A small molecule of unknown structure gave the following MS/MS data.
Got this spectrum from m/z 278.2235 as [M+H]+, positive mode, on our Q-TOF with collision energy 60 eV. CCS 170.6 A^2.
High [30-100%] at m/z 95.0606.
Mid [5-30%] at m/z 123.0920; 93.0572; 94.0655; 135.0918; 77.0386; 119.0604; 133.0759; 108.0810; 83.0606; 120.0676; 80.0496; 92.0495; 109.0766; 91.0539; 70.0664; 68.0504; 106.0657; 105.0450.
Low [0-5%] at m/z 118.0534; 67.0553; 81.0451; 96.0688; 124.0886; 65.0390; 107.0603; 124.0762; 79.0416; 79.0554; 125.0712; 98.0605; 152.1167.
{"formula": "C16H27N3O", "smiles": "CCCC(CCC)C(=O)N1CCC(c2cnn(C)c2)C1"}
